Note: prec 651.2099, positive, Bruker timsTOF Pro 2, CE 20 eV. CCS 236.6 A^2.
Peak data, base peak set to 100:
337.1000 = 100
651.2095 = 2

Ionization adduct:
[2M+Na]+
What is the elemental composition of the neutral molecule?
C14H19FN2O3S
